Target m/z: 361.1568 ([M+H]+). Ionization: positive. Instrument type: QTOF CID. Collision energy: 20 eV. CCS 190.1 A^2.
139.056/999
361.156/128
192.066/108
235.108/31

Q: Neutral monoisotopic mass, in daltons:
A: 360.1485
Q: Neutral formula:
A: C19H21FN2O4
Q: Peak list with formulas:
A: 139.056 C8H8FO+
Q: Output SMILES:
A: CCOC(=O)Nc1cccc(C(=O)N(C)Cc2ccc(OC)c(F)c2)c1
